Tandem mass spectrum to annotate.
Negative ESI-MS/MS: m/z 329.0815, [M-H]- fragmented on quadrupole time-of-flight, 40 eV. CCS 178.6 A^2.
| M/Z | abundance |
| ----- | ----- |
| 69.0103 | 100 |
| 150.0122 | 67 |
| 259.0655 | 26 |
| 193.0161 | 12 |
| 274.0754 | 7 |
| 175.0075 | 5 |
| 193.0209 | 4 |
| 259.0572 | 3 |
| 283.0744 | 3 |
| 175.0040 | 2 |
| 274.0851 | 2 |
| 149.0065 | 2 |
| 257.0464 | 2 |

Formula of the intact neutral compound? C16H15ClN4O2. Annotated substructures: amide; benzene ring; indole; piperidine; aryl chloride. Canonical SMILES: O=C(c1cc2cc(Cl)ccc2[nH]1)N1CCCCC1c1ncon1.
